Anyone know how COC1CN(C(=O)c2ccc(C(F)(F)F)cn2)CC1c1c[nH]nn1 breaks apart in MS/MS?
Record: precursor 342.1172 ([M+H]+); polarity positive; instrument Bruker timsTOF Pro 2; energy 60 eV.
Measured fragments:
75.005 4.9
79.043 5.3
80.050 17.0
92.050 3.6
107.061 19.3
108.069 15.1
126.016 29.1
146.022 100.0
164.033 5.2
198.054 4.3
225.064 8.5
237.064 2.8
Collision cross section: 172.0
